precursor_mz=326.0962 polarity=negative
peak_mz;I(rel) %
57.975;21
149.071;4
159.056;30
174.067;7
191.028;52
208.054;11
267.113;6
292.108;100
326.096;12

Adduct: [M-H]-
Neutral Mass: 327.1041
Candidate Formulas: C14H15F2N3O4 (+1.3 ppm), C12H17F4N3OS (+1.9 ppm), C17H17N3O2S (-2.1 ppm), C15H11F2N7 (-2.8 ppm), C10H17N9S2 (-4.1 ppm); 30 CHNOPSFCl formulas within 5 ppm
Formula: C17H17N3O2S
Precursor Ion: C17H16N3O2S-
Fragments: 208.054 C9H10N3OS-; 191.028 C9H7N2OS-; 149.071 C8H9N2O-; 57.975 CNS-
Groups: amide, benzene ring
Smiles: Cc1cccc(C(=O)NC(=S)NNC(=O)Cc2ccccc2)c1
Instrument: Orbitrap ID-X
Collision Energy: NCE 20
